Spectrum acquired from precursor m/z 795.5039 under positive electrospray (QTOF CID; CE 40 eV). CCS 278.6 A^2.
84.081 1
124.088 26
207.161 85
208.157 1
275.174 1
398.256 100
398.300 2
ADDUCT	[2M+H]+
NEUTRAL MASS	397.2478
FORMULA	C22H31N5O2
FRAGMENTS	398.256 C22H32N5O2+; 207.161 C11H19N4+; 124.088 C6H10N3+
SMILES	COc1ccc(C)cc1CCNC(=O)N1CCCCC1c1nnc2n1CCCC2
